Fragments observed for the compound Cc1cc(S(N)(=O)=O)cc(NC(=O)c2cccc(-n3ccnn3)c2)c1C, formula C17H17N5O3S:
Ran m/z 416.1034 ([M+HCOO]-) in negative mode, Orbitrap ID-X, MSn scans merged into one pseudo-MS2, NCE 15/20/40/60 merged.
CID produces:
79.981 3 H2NO2S-
116.051 5 C8H6N-
161.072 3
199.055 2 C8H11N2O2S-
225.034 12 C9H9N2O3S-
324.081 3
342.092 3
370.098 100 C17H16N5O3S-
